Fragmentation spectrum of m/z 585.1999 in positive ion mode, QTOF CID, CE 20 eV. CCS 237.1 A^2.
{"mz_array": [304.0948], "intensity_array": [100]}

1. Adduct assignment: [2M+Na]+
2. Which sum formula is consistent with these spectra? C17H15NO3
